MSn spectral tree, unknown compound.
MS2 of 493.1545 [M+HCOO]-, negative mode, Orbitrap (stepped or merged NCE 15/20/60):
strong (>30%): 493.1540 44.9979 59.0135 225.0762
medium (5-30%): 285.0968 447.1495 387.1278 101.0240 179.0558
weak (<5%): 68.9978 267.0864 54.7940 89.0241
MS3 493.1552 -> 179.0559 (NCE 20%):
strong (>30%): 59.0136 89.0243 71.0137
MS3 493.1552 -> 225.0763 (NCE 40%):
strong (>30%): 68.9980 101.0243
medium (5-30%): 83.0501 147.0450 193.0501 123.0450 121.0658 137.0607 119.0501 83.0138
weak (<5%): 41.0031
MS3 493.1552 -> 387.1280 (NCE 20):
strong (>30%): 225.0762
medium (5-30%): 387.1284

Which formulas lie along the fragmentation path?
C20H29O14- -(C14H18O8)-> C6H11O6-
C20H29O14- -(C9H16O9)-> C11H13O5-
C20H29O14- -(C3H6O4)-> C17H23O10-
FORMULA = C19H28O12
SMILES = COC(=O)C1=COC(OC2OC(CO)C(O)C(O)C2O)C2C1C(O)CC2(C)OC(C)=O
NAME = 8-O-Acetyl shanzhiside methyl ester
